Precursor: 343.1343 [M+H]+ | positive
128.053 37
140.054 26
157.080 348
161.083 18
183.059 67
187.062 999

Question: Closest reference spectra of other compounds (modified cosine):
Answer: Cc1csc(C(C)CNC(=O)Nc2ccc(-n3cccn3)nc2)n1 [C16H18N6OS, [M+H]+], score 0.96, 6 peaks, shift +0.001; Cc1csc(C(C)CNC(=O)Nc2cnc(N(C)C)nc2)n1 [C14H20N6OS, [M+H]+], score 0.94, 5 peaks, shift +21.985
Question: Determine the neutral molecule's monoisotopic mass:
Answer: 342.1263
Question: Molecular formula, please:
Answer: C16H18N6OS
Question: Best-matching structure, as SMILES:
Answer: C(=O)(NCCc1ncc(CC)s1)Nc1ccc(-n2cccn2)nc1
Question: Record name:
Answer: 3-[2-(5-ethyl-1,3-thiazol-2-yl)ethyl]-1-[6-(1H-pyrazol-1-yl)pyridin-3-yl]urea
Question: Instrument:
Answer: Bruker timsTOF Pro 2
Question: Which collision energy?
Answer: 20 eV
Question: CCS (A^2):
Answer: 188.7
